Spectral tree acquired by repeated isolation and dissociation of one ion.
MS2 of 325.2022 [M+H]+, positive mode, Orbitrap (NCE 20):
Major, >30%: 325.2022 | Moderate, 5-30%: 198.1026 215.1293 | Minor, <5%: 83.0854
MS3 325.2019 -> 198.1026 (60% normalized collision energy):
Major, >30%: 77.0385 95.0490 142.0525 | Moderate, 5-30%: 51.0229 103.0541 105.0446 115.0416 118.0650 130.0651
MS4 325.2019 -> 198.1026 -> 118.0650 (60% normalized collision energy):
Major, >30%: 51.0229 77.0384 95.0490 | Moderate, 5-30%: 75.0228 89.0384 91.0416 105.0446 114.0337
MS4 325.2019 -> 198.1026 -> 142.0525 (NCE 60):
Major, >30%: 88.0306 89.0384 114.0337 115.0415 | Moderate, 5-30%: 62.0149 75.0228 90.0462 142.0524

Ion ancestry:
C19H25N4O+ -(C7H13NO)-> C12H12N3+
{"formula": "C19H24N4O", "smiles": "Cc1nn(-c2ccccc2)c(C)c1C=NNC(=O)C1CCCCC1"}
